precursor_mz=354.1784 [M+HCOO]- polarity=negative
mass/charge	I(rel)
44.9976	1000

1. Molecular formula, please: C14H23N5O3
2. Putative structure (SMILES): COc1nc(OC)nc(N2CCC(C(=O)NC(C)(C)C)C2)n1
3. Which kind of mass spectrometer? Orbitrap ID-X
4. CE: 20% (normalized)
